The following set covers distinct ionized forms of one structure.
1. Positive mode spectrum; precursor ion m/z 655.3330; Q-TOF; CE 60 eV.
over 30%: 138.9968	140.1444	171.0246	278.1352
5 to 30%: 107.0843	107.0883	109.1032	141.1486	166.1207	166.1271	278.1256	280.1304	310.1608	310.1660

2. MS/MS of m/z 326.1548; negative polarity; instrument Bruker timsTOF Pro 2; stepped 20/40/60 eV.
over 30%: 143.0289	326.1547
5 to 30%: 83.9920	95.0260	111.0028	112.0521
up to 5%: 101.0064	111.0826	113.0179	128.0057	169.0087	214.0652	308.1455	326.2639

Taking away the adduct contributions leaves 327.1629 from 655.3330 as [2M+H]+, 327.1621 from 326.1548 as [M-H]-.
- Formula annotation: C15H25N3O3S
- Formula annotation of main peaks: from the [M-H]- precursor, 214.0652 C8H12N3O2S-, 143.0289 C5H7N2OS-, 111.0028 C4H3N2S-, 95.0260 C4H3N2O-, 83.9920 C3H2NS-
- Inferred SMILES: O(C)Cc1csc(NC(=O)N(C)CC2(O)CCCCCC2)n1
